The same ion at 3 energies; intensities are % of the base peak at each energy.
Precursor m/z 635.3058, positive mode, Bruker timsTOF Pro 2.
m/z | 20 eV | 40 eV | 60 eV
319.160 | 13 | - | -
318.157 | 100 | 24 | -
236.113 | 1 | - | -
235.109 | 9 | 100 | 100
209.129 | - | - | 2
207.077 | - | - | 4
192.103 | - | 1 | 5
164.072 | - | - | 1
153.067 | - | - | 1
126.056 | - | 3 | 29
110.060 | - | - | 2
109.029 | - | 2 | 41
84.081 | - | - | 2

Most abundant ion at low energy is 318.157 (C15H20N5O3+); at high energy it is 235.109 (C12H15N2O3+).
{"adduct": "[2M+H]+", "formula": "C15H19N5O3", "name": "4-(5-methylfuran-2-amido)-N-(1H-pyrazol-4-yl)piperidine-1-carboxamide", "smiles": "c1cc(C)oc1C(=O)NC1CCN(C(=O)Nc2cn[nH]c2)CC1"}
